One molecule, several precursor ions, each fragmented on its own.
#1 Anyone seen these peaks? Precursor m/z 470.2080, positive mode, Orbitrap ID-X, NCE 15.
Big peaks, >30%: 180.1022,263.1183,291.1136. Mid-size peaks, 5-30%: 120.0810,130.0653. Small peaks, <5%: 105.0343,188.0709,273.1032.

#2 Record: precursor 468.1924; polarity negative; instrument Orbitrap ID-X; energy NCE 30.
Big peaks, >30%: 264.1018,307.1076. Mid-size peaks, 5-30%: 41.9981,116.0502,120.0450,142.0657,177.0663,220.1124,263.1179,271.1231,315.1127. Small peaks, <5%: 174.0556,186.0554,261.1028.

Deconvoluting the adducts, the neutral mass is 469.2007 from 470.2080 as [M+H]+, 469.1997 from 468.1924 as [M-H]-.
- What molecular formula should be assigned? C28H27N3O4
- Determine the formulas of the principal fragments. from the [M-H]- precursor, 307.1076 C18H15N2O3-, 264.1018 C17H14NO2-, 263.1179 C17H15N2O-, 177.0663 C9H9N2O2-, 120.0450 C7H6NO-
- Please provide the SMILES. COC(=O)C(Cc1ccccc1)NC(=O)C(Cc1c[nH]c2ccccc12)NC(=O)c1ccccc1
